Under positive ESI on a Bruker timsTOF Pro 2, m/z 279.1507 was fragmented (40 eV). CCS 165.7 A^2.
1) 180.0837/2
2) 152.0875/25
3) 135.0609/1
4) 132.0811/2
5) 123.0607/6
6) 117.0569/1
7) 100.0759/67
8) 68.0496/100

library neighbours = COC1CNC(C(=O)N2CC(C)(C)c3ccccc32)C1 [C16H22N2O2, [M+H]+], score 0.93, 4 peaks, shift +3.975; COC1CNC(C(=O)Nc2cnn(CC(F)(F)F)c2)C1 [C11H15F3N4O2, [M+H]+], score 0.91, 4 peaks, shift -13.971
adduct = [M+H]+
candidate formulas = C16H23O2P (-0.5 ppm), C15H19FN2O2 (+1.3 ppm), C13H24FO3P (-4.6 ppm), C18H18N2O (+5.4 ppm); 13 CHNOPSFCl formulas within 10 ppm
formula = C15H19FN2O2
fragments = 152.0875 C9H11FN+; 123.0607 C8H8F+; 100.0759 C5H10NO+; 68.0496 C4H6N+
smiles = COC1CNC(C(=O)N2CCc3cc(F)ccc3C2)C1
